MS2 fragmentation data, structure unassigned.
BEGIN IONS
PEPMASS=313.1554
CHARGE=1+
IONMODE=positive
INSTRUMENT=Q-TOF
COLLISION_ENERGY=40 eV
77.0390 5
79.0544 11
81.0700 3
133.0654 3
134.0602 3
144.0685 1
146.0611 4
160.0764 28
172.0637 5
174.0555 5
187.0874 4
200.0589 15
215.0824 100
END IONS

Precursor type [M+H]+; M(neutral) = 313.1554 - 1.0073 = 312.1481 Da.
Mass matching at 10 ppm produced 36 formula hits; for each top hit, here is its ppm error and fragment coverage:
C11H20N8OS +0.1 ppm, 97%
C18H20N2O3 +2.3 ppm, 100%
C13H21ClN6O +5.1 ppm, 98%
C11H17FN8O2 +7.3 ppm, 100%
Fragment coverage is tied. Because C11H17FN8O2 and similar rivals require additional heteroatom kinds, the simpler C18H20N2O3 is chosen (+2.3 ppm; RDBE 10).
How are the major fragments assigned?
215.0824 C12H11N2O2+, loss of C6H10O
200.0589 C11H8N2O2+, loss of C7H13O
174.0555 C10H8NO2+, loss of C8H13NO
79.0544 C6H7+, loss of C12H14N2O3
77.0390 C6H5+, loss of C12H16N2O3; phenyl
Spectrum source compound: COc1cccc(-c2nc(C(=O)OC3(C4CC4)CC3)c(C)[nH]2)c1, C18H20N2O3.
